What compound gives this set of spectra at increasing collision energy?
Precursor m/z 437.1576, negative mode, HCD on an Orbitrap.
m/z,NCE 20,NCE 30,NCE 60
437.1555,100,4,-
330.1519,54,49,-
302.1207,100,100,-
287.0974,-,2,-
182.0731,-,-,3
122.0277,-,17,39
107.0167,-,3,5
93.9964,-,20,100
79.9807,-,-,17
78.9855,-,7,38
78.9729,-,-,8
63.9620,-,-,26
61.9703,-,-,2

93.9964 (CH4NO2S-) becomes the base peak at high energy, while 437.1555 (C21H29N2O4S2-) holds that role at low energy.
ADDUCT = [M-H]-
FORMULA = C21H30N2O4S2
NAME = Mibampator
SMILES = O=S(=O)(NCC(C)c1ccc(-c2ccc(CCNS(C)(=O)=O)cc2)cc1)C(C)C
